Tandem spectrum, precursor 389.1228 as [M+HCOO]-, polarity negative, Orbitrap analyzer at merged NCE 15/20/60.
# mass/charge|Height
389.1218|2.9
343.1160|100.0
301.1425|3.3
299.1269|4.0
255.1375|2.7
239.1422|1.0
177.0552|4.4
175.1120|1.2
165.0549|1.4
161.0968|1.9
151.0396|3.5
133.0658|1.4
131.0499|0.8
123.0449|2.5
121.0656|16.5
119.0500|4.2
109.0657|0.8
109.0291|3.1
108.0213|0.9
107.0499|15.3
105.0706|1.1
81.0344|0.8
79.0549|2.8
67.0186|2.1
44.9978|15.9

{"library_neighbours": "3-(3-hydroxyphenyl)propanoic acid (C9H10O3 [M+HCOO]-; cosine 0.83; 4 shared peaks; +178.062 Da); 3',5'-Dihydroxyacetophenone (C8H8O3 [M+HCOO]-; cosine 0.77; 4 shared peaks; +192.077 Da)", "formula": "C19H20O6", "precursor_ion": "C20H21O8-", "neutral_losses": "CH2O2 (formic acid from the adduct) to 343.1160", "groups": "lactone, alcohol, furan", "smiles": "c1occc1C1CC2(C(=O)O1)C(C)CC1(O)OC(=O)C3=C1C2CCC3"}
